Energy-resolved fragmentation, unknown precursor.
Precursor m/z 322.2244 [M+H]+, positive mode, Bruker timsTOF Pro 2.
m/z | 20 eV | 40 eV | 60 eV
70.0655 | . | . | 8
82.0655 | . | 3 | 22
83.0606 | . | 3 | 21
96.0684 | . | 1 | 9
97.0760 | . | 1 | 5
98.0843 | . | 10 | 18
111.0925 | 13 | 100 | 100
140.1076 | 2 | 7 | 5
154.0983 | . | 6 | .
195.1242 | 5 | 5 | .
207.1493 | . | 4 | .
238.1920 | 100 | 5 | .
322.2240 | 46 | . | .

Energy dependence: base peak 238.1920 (C13H24N3O+) at low CE -> 111.0925 (C6H11N2+) at high CE.
Question: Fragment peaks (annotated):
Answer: 238.1920 C13H24N3O+, 111.0925 C6H11N2+, 98.0843 C5H10N2+, 83.0606 C4H7N2+, 82.0655 C5H8N+
Question: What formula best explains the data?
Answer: C16H27N5O2
Question: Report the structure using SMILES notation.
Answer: Cc1noc(C2CN(CC3CCCCN(C)C3=O)CCN2C)n1
